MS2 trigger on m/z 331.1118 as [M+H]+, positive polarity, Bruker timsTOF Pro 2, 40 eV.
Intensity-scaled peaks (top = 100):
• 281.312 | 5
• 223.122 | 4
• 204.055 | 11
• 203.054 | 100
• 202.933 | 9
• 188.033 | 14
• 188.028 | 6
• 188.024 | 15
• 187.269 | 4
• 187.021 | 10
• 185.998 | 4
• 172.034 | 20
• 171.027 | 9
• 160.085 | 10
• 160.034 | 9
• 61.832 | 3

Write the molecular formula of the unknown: C17H18N2O3S
SMILES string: c1(CNC(=O)C2CCC(=O)N2)ccc(-c2ccc(OC)cc2)s1
